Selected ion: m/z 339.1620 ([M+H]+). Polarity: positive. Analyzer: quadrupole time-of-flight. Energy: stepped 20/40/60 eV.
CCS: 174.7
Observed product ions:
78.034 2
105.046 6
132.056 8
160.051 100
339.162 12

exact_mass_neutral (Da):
338.1543
The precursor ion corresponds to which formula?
C19H20FN4O+
Product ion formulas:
160.051 C8H6N3O+
Which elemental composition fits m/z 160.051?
C8H6N3O+
m/z 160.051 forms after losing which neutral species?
C11H14FN
Top-ranked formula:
C19H19FN4O
Degree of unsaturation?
12
Detected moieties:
amide, benzene ring, pyrrolidine, pyrazole, pyrimidine, aryl fluoride
Please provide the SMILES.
Cc1ccn2ncc(C(=O)N3CCCC3Cc3cccc(F)c3)c2n1
